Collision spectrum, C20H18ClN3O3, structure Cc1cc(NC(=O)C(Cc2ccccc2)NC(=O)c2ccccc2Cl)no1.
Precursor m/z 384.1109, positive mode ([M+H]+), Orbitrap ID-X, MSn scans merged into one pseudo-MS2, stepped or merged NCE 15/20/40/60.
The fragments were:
51.023 <22>
53.002 <22>
74.015 <20>
75.023 <370>
84.984 <30>
93.033 <43>
99.055 <38>
111.000 <86>
129.010 <135>
138.994 <999>
139.005 <268>
258.067 <552>
286.062 <195>
